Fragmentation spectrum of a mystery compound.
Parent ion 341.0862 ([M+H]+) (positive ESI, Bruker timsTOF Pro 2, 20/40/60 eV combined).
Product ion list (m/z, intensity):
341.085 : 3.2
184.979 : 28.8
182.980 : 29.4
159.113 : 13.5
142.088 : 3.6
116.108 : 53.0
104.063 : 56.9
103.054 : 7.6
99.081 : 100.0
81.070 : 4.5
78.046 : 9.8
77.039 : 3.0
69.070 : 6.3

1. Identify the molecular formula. C15H21BrN2O2
2. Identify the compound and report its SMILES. CC(NC(=O)NCC1CCOCC1)c1ccc(Br)cc1
